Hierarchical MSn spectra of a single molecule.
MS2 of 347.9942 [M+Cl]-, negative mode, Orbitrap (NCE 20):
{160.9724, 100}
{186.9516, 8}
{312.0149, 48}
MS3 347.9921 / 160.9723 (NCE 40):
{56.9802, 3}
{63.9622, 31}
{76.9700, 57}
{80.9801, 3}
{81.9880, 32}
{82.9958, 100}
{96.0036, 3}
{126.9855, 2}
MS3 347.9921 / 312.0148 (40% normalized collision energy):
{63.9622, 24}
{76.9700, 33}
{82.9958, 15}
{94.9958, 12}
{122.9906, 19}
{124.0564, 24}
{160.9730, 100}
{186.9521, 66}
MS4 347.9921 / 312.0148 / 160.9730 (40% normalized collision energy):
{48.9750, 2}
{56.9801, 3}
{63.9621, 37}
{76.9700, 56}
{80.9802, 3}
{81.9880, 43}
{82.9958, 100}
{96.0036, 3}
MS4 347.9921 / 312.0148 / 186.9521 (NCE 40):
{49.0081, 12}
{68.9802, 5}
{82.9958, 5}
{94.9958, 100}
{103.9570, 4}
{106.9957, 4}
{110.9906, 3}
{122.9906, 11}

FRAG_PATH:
C13H12ClFNO3S2-, minus ClH gives C13H11FNO3S2-, minus C8H6FNO gives C5H5O2S2-
C13H12ClFNO3S2-, minus ClH gives C13H11FNO3S2-, minus C7H8FN gives C6H3O3S2-
Q: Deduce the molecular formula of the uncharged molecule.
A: C13H12FNO3S2
Q: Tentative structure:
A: Cc1ccc(F)cc1NC(=O)CS(=O)(=O)c1cccs1
